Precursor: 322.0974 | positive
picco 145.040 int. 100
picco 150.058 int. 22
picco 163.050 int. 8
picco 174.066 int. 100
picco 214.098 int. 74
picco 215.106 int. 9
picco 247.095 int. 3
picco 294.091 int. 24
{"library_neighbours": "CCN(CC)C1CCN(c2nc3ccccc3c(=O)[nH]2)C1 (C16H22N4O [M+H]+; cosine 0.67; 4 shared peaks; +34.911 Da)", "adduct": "[M+H]+", "formula": "C13H15N5O3S", "fragments": "150.058 C5H12NO2S+", "smiles": "CS(=O)(=O)C1CCN(C(=O)c2ccccc2-n2cnnn2)C1", "instrument": "Orbitrap ID-X", "collision_energy": "NCE 20%"}
